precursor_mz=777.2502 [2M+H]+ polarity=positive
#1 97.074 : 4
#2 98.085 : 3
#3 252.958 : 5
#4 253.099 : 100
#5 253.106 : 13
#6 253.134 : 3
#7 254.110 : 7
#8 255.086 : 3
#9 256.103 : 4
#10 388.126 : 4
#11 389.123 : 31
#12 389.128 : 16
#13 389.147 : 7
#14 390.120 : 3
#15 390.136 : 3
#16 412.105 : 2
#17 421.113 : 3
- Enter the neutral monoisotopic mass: 388.1205
- What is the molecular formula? C18H20N4O4S
- Main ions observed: 98.085 C5H10N2+; 97.074 C5H9N2+
- Key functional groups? tertiary amine; sulfonamide; benzene ring; piperazine; furan
- Structure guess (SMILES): Cc1ccc(S(=O)(=O)N2CCN(Cc3nc(-c4ccco4)no3)CC2)cc1
- MS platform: Bruker timsTOF Pro 2
- Collision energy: 20/40/60 eV combined
